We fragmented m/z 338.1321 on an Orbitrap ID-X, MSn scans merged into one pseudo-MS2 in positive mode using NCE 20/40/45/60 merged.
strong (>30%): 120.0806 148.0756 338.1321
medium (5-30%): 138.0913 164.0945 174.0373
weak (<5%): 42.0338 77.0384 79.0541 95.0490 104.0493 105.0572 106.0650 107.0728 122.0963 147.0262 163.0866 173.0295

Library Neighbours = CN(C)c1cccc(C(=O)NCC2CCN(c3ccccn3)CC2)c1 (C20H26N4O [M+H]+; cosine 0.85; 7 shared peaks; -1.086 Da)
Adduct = [M+H]+
Neutral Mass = 337.1249
Formula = C19H19N3OS
Fragments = 174.0373 C10H8NS+, 164.0945 C9H12N2O+, 163.0866 C9H11N2O+, 148.0756 C9H10NO+, 120.0806 C8H10N+
Smiles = CN(C)c1cccc(C(=O)NCc2cncc(-c3cccs3)c2)c1
